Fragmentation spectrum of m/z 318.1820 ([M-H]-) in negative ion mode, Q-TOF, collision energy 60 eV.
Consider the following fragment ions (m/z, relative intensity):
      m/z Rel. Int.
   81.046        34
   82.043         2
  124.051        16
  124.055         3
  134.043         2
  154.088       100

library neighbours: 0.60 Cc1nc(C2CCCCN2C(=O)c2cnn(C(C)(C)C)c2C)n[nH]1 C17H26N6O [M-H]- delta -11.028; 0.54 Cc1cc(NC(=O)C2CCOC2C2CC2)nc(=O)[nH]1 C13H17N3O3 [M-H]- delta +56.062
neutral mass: 319.1896
formula: C17H25N3O3
smiles: Cc1nc(C(=O)N2CC3CCCC3(C(=O)OC(C)(C)C)C2)c[nH]1
